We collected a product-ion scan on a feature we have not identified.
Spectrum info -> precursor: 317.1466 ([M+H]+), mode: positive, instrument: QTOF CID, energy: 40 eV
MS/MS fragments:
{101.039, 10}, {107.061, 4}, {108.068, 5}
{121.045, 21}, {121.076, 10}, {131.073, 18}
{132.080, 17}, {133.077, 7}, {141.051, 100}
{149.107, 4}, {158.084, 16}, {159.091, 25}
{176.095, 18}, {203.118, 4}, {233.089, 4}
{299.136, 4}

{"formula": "C18H18F2N2O", "smiles": "CC(Nc1ccc2c(c1)CCCC(=O)N2)c1ccc(F)cc1F"}
